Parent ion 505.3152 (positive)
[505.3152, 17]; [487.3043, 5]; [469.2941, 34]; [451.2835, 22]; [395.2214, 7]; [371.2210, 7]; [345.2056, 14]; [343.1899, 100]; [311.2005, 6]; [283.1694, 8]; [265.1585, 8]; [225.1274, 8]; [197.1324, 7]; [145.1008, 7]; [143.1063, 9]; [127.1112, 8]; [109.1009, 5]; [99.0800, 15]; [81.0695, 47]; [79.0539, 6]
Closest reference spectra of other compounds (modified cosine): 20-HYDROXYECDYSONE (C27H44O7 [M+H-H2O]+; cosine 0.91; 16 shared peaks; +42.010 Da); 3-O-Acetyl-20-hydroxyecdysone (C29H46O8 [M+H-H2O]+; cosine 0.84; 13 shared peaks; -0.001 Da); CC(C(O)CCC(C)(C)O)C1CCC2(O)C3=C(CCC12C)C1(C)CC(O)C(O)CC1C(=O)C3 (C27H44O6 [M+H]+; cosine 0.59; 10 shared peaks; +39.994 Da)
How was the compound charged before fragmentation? [M+H-H2O]+
Candidate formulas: C23H39FN10O3 (-1.1 ppm), C29H46O8 (-1.5 ppm), C28H44F2N4OS (-3.6 ppm), C28H47ClN4OS (+4.9 ppm); 69 CHNOPSFCl formulas within 5 ppm
Neutral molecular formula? C29H46O8
Main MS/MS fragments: 469.2941 C29H41O5+; 451.2835 C29H39O4+; 343.1899 C21H27O4+; 99.0800 C6H11O+; 81.0695 C6H9+
What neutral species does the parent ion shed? H4O2 (two waters) to 469.2941
Identify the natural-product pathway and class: Terpenoids / Steroids / Ecdysteroids
Resolved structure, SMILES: CC(=O)OC1CC2(C)C(CC1O)C(=O)C=C1C2CCC2(C)C(C(C)(O)C(O)CCC(C)(C)O)CCC12O
Name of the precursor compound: 2-O-Acetyl-20-hydroxyecdysone
Family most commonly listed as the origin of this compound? Asteraceae
Instrument: Orbitrap ID-X
Energy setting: stepped or merged NCE 15/20/60
